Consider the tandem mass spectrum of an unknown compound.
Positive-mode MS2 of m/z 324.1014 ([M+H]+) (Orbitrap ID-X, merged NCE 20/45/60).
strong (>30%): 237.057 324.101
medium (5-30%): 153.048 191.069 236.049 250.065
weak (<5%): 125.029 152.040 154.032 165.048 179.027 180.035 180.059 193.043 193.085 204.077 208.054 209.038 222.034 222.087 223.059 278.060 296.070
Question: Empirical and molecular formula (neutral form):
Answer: C14H17N3O4S
Question: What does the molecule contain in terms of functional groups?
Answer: ester; thioether; pyridine; pyrimidine
Question: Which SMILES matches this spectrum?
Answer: CCOC(=O)CSc1c(C)cnc2c1c(=O)n(C)c(=O)n2C
